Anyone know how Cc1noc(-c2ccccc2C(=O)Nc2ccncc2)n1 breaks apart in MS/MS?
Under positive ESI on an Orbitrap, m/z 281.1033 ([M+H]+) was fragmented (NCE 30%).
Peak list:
187.0505|1.000 (C10H7N2O2+);130.0289|0.164 (C8H4NO+);96.0444|0.118;281.1041|0.043 (C15H13N4O2+);225.0665|0.028
